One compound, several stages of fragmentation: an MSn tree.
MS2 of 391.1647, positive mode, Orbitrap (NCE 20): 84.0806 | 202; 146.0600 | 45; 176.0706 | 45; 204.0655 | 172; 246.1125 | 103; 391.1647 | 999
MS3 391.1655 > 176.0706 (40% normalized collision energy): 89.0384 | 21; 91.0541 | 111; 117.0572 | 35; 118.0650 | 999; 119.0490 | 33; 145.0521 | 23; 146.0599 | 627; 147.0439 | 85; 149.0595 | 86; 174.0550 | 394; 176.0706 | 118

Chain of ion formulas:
C23H23N2O4+ -(C13H13NO2)-> C10H10NO2+
Adduct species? [M+H]+. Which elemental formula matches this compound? C23H22N2O4. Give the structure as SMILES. O=C(Cc1ccc2c(c1)OCO2)N1CCC(Oc2cccc3cccnc23)CC1.
